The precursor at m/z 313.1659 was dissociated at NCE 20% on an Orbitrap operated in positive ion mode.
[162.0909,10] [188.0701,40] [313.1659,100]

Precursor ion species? [M+H]+. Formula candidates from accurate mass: C17H20N4O2 (0.0 ppm), C13H25FO7 (+0.6 ppm), C14H29FO2S2 (-2.2 ppm), C12H23F3N4S (-3.0 ppm); 17 CHNOPSFCl formulas within 5 ppm. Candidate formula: C17H20N4O2. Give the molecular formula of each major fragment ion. 188.0701 C11H10NO2+; 162.0909 C10H12NO+. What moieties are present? amide; benzene ring; pyrazole. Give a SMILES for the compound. CCc1nn(C)cc1NC(=O)c1ccc2c(c1)CCN2C(C)=O.
